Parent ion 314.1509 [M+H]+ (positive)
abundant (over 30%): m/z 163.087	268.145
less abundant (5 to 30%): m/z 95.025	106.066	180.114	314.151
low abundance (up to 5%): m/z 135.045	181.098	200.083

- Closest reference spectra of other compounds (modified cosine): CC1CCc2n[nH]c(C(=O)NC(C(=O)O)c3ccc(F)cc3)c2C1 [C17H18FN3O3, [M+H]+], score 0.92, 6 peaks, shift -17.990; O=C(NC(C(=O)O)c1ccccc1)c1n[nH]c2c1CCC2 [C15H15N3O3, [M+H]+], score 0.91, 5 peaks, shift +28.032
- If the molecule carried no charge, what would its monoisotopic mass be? 313.1426
- Which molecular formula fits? C17H19N3O3
- Determine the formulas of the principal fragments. 268.145 C16H18N3O+; 180.114 C9H14N3O+; 163.087 C9H11N2O+
- Degree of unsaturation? 10
- Tentative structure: O=C(NC(C(=O)O)c1ccccc1)c1ccn(C2CCCC2)n1
- Instrument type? Bruker timsTOF Pro 2
- Energy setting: 20 eV
- CCS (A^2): 177.3
